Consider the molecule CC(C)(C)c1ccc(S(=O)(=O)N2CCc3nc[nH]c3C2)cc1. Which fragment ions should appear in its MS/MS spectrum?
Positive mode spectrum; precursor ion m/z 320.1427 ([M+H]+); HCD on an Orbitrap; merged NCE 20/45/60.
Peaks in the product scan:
LARGE [above 30% of base peak] | 94.0523 [C5H6N2+] 95.0602 [C5H7N2+] 161.1072 320.1427 [C16H22N3O2S+]
MEDIUM [5-30%] | 91.0539 105.0695 107.0602 [C6H7N2+] 122.0712 [C6H8N3+] 123.0791 [C6H9N3+] 151.1116 197.0632 [C10H13O2S+]
SMALL [below 5%] | 57.0697 [C4H9+]
